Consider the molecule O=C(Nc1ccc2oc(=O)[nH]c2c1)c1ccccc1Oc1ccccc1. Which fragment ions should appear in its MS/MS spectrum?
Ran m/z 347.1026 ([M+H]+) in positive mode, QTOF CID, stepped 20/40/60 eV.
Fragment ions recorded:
big peaks: 197.0607 | mid-size peaks: 115.0547	141.0705	347.1037 | small peaks: 77.0389	168.0573
Ion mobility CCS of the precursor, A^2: 187.8
